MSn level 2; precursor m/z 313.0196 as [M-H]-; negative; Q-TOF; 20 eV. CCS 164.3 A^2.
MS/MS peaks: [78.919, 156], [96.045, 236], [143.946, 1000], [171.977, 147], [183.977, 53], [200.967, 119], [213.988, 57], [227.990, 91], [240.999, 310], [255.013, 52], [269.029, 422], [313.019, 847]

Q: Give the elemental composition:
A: C12H15BrN2O3
Q: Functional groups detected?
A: carboxylic acid, amide, aryl bromide
Q: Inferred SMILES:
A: C=CCN(CC(=O)O)C(=O)c1cc(Br)cn1CC
